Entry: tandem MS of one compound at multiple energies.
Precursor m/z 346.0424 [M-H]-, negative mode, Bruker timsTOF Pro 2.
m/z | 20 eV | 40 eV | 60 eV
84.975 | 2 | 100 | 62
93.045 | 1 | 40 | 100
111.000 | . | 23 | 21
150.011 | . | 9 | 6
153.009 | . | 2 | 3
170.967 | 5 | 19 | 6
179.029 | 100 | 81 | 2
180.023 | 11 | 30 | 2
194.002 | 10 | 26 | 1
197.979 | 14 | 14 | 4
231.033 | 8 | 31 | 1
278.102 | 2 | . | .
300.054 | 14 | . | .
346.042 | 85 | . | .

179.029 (C8H7N2OS-) rules the low-energy spectrum, and 93.045 (C5H5N2-) rules the high-energy one.
Annotate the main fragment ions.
300.054 C15H11ClN3O2-, 197.979 C8H5ClNOS-, 194.002 C9H5ClNO2-, 180.023 C9H7ClNO-, 179.029 C8H7N2OS-, 111.000 C6H4Cl-, 93.045 C5H5N2-, 84.975 C3HOS-
Elemental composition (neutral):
C16H14ClN3O2S
Structure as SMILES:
O=C(Nc1cccnc1)C1CSCN1C(=O)c1ccc(Cl)cc1
